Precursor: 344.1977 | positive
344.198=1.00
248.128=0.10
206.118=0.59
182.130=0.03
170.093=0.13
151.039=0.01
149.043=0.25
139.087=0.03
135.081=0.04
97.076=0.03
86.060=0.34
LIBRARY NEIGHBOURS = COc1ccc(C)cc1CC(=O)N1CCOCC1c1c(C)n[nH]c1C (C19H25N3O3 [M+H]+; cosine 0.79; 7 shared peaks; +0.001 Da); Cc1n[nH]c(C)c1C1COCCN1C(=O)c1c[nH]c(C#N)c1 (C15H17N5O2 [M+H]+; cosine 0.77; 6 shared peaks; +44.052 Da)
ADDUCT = [M+H]+
FORMULA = C19H25N3O3
FRAGMENTS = 248.128 C14H18NO3+; 206.118 C12H16NO2+; 86.060 C4H8NO+
RDBE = 9
SMILES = c1cc(CC(=O)N2CCOCC2c2c(C)n[nH]c2C)cc(OC)c1C
INSTRUMENT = Bruker timsTOF Pro 2
COLLISION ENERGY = 20 eV
CCS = 175.1
